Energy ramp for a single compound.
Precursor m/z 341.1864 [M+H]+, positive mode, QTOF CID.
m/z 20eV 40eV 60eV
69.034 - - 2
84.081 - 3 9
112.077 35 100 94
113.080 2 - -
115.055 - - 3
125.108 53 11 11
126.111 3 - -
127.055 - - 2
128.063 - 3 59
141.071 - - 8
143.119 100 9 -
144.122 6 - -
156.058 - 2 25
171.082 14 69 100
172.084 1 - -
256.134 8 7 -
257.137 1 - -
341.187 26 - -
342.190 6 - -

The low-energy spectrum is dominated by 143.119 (C7H15N2O+), the high-energy spectrum by 171.082 (C12H11O+).
Peak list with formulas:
171.082 C12H11O+, 156.058 C11H8O+, 143.119 C7H15N2O+, 128.063 C10H8+, 125.108 C7H13N2+, 112.077 C6H10NO+
What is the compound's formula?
C20H24N2O3
Q: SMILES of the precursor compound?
COc1ccc2cccc(CC(=O)N(C)CCN3CCCC3=O)c2c1
Annotated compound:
2-(7-methoxynaphthalen-1-yl)-N-methyl-N-[2-(2-oxopyrrolidin-1-yl)ethyl]acetamide
